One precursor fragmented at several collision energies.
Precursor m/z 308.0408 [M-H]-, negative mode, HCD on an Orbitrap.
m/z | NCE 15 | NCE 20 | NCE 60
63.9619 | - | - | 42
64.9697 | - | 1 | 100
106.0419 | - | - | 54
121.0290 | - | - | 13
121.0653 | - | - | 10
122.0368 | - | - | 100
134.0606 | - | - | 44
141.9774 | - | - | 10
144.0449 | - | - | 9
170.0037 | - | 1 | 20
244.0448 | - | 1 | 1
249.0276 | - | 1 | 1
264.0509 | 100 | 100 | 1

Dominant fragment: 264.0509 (C10H12F2NO3S-) at low energy, 64.9697 (HO2S-) at high energy.
{"formula": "C11H13F2NO5S", "smiles": "C(F)(F)CNS(=O)(=O)c1ccc(OC)cc1CC(=O)O"}
